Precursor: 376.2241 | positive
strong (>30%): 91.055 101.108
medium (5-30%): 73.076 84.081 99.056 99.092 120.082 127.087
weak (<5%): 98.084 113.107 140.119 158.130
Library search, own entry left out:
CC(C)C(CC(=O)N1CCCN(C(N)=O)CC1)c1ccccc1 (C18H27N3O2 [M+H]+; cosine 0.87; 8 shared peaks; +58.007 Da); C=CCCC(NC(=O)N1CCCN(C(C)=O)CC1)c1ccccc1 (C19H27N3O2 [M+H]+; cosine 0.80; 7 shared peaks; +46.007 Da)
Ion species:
[M+H]+
Candidate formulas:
C20H29N3O4 (+2.7 ppm), C15H29F4N3O3 (+6.2 ppm), C15H27F2N7O2 (-6.9 ppm), C19H32F2NO2P (+7.9 ppm), C16H31FN5O2P (-8.3 ppm); 40 CHNOPSFCl formulas within 10 ppm
Which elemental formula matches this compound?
C20H29N3O4
Deduce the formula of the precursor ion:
C20H30N3O4+
What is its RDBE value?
8
Name:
2-methylpropyl 4-[2-(2-phenylacetamido)acetyl]-1,4-diazepane-1-carboxylate
Structure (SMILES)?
CC(C)COC(=O)N1CCCN(C(=O)CNC(=O)Cc2ccccc2)CC1
Which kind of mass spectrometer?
Bruker timsTOF Pro 2
Collision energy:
60 eV
CCS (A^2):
186.6
